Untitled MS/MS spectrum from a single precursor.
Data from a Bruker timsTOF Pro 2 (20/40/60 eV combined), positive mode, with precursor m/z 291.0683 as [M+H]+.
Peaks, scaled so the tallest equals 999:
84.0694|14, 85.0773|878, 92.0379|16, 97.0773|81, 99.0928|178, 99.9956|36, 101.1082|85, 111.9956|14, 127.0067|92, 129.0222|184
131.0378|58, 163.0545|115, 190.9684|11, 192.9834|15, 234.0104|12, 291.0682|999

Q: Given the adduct [M+H]+, what is the neutral mass? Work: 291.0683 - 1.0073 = 290.0610 Da.
formula_candidates=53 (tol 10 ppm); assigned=C10H15ClN4O2S; error=+2.1 ppm; rdbe=5
With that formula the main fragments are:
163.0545 C5H11N2O2S+, loss of C5H5ClN2
101.1082 C5H13N2+, loss of C5H3ClN2O2S
99.0928 C5H11N2+, loss of C5H5ClN2O2S
97.0773 C5H9N2+, loss of C5H7ClN2O2S
85.0773 C4H9N2+, loss of C6H7ClN2O2S
Fragment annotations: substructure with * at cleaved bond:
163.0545 *S(=O)(=O)N1CCNCC1C
101.1082 *N1CCNCC1C
99.0928 *N1CCNCC1C
97.0773 *N1CCNCC1C
We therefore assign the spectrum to c1(S(=O)(=O)N2CCNCC2C)cc(Cl)cnc1N, a compound of formula C10H15ClN4O2S.
